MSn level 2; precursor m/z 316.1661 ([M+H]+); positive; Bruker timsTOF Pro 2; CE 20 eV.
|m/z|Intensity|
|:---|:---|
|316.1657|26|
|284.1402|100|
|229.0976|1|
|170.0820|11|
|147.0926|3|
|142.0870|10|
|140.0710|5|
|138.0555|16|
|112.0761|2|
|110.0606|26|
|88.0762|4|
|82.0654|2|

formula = C17H21N3O3
smiles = CCc1ccc(-c2noc(C3CC(=O)N(CCOC)C3)n2)cc1
